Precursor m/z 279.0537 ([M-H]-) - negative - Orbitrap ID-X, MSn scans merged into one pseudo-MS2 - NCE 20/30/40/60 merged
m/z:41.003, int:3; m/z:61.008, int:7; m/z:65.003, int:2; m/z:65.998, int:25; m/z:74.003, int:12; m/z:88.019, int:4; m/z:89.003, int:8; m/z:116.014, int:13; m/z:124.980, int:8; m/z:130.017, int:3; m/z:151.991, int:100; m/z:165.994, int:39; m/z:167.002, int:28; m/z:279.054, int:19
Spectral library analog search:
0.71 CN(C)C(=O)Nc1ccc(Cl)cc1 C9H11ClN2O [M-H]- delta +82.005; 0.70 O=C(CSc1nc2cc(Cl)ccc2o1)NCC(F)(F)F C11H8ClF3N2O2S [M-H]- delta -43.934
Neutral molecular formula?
C13H13ClN2O3
Fragmentation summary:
167.002 C7H4ClN2O-; 165.994 C7H3ClN2O-; 151.991 C7H3ClNO-
Q: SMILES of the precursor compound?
O=C(O)C1CCN(c2noc3ccc(Cl)cc23)CC1
